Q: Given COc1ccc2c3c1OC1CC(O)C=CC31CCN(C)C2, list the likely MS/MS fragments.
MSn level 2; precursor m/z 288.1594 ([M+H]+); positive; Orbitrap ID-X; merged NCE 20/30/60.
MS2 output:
Big peaks [>30%]: m/z 198.0673 [C13H10O2+],209.0961 [C15H13O+],213.0910 [C14H13O2+],270.1489 [C17H20NO2+],288.1593 [C17H22NO3+]
Mid-size peaks [5-30%]: m/z 58.0650 [C3H8N+],165.0696 [C13H9+],166.0774 [C13H10+],181.0645 [C13H9O+],181.1011 [C14H13+],182.0724 [C13H10O+],183.0439 [C12H7O2+],185.0958 [C13H13O+],194.0724 [C14H10O+],231.1015 [C14H15O3+]
Small peaks [<5%]: m/z 191.0853
